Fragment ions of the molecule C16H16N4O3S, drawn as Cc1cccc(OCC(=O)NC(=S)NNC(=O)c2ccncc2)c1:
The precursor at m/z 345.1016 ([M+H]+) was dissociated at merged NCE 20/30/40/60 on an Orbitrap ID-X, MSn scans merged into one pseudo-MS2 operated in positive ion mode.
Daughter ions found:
s (over 30%)	79.0415 [C5H5N+],105.0446 [C6H5N2+],122.0473 [C6H6N2O+],180.0227 [C7H6N3OS+]
m (5 to 30%)	51.0229,121.0396 [C6H5N2O+],138.0662 [C6H8N3O+],165.0118 [C7H5N2OS+],345.1019 [C16H17N4O3S+]
w (up to 5%)	52.0308,78.0338 [C5H4N+],94.0523 [C5H6N2+],107.0365 [C6H5NO+],111.0313,166.0864 [C9H12NO2+],237.0445 [C9H9N4O2S+]
